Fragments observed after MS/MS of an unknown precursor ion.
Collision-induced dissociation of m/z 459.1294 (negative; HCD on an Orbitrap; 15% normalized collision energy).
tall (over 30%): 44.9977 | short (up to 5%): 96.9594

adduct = [M+HCOO]-
formula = C22H22O8
np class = Shikimates and Phenylpropanoids; Lignans
smiles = COc1cc(C2c3cc4c(cc3C(O)C3COC(=O)C23)OCO4)cc(OC)c1OC
name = (-)-epipodophyllotoxin
main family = Berberidaceae
